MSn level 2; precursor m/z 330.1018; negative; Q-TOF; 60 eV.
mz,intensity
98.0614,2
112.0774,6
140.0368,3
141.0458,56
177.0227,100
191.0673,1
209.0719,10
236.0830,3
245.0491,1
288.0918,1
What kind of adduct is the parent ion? [M-H]-. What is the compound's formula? C17H18ClN3O2. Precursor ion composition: C17H17ClN3O2-. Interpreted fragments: 236.0830 C14H10N3O-, 209.0719 C13H9N2O-, 177.0227 C9H6ClN2-, 141.0458 C9H5N2-, 112.0774 C6H10NO-. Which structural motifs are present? amide; benzene ring; pyridine; pyrrolidine; aryl chloride. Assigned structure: C1CN(C(C)=O)CC1(C)C(=O)Nc1cc(Cl)c2ccccc2n1.
